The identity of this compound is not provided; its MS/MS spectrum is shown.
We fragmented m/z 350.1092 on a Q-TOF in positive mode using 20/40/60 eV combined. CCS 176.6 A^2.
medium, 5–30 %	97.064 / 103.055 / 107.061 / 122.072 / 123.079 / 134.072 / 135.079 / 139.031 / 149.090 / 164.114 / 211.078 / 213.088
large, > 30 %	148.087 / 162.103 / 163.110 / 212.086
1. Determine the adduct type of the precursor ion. [M+H]+
2. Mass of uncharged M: 349.1016
3. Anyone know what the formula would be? C17H20ClN3OS
4. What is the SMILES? CC(c1ccc(Cl)cc1)S(=O)Cc1nnc(C2CC2)n1C1CC1
5. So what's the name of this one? 3-{[1-(4-chlorophenyl)ethanesulfinyl]methyl}-4,5-dicyclopropyl-4H-1,2,4-triazole
